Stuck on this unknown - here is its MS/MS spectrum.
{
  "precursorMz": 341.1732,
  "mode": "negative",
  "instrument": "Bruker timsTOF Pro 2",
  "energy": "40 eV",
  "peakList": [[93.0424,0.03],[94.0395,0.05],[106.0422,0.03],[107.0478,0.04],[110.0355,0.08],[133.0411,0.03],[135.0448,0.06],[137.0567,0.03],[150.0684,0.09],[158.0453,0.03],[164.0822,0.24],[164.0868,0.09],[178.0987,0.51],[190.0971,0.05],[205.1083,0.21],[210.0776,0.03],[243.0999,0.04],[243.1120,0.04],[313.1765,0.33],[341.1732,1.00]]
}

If [M-H]- is correct, the neutral compound is 341.1732 + 1.0073 = 342.1805 Da.
At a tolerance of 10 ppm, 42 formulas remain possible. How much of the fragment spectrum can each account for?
C17H22N6O2 +0.2 ppm, 95%
C14H23FN6O3 -3.2 ppm, 95%
C16H26N2O6 +4.1 ppm, 88%
C15H27N4O3P -4.7 ppm, 92%
C16H27ClN4O2 -5.2 ppm, 90%
Equal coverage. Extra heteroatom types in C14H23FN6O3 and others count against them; C17H22N6O2 stands (+0.2 ppm, RDBE 10).
How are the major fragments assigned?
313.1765 C16H21N6O-, loss of carbon monoxide (CO)
205.1083 C10H13N4O-, loss of C7H8N2O
190.0971 C10H12N3O-, loss of C7H9N3O
178.0987 C9H12N3O-, loss of C8H9N3O
164.0822 C8H10N3O-, loss of C9H11N3O
150.0684 C7H8N3O-, loss of C10H13N3O
110.0355 C4H4N3O-, loss of C13H17N3O
Cleavage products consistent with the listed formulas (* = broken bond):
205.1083 *N1CCC(c2cc(O)nc(N(C)C)n2)C1
190.0971 *CCN(C*)c1nccn(C2CC2)c1=O
Here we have 1-cyclopropyl-3-{3-[2-(dimethylamino)-6-hydroxypyrimidin-4-yl]pyrrolidin-1-yl}-1,2-dihydropyrazin-2-one, C17H22N6O2, whose SMILES is CN(C)c1nc(O)cc(C2CCN(c3nccn(C4CC4)c3=O)C2)n1.
Why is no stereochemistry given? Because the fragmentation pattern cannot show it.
